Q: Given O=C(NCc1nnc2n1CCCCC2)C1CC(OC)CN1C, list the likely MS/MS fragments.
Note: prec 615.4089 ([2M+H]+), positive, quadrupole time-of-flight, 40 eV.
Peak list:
strong (>30%): 308.2096
medium (5-30%): 114.0926
weak (<5%): 167.1283
CCS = 245.0
